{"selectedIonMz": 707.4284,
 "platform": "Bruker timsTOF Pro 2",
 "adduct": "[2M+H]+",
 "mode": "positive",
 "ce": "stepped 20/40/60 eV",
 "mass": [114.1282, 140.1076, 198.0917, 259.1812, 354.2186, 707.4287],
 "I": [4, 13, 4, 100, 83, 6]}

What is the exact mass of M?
353.2103
Precursor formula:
C42H55N6O4+
State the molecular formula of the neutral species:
C21H27N3O2
What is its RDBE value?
10
Contained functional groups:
urea; benzene ring; pyridine; long alkyl chain
Translate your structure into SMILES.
O=C(NCc1ccc(Cn2ccccc2=O)cc1)N1CCCCCCC1
